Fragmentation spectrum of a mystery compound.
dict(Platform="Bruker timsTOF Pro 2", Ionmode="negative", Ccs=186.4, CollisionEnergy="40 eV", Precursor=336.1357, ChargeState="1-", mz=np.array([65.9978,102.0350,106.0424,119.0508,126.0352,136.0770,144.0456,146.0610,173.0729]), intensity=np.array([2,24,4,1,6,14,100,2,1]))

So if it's [M-H]-, the molecule itself is 336.1357 + 1.0073 = 337.1430 Da.
Formula: C19H19N3O3, +1.0 ppm, RDBE 12 (one of 50 candidates at 10 ppm).
Interpreting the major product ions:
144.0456 C9H6NO-, loss of C10H12N2O2
136.0770 C8H10NO-, loss of C11H8N2O2
126.0352 C9H4N-, loss of C10H14N2O3
106.0424 C5H4N3-, loss of C14H14O3
This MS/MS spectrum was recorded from C(Cc1ccc(O)cc1)NC(=O)NCc1cc(-c2ccccc2)on1, which has the formula C19H19N3O3.
